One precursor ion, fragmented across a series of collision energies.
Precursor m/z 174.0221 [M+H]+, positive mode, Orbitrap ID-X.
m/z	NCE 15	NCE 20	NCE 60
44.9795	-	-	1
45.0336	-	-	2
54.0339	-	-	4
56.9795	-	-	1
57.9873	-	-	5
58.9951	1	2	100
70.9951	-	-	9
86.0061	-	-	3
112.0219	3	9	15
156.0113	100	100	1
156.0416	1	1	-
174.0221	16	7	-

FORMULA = C6H7NO3S
SMILES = CC(O)c1ncc(C(=O)O)s1
NAME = 2-(1-hydroxyethyl)-1,3-thiazole-5-carboxylic acid
